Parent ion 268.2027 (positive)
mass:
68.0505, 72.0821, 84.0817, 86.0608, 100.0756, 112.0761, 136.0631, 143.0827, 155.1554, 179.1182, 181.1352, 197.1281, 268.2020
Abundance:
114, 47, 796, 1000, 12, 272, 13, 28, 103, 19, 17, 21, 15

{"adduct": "[M+H]+", "candidate_formulas": "C7H25N9S (+0.2 ppm), C14H25N3O2 (+2.8 ppm), C9H26ClN7 (+6.0 ppm), C7H22FN9O (+8.6 ppm); 5 CHNOPSFCl formulas within 10 ppm", "formula": "C14H25N3O2", "smiles": "O=C(C1CC(O)CN1)N1CCCC(N2CCCC2)C1", "instrument": "Bruker timsTOF Pro 2", "collision_energy": "40 eV", "ccs": "155.8"}
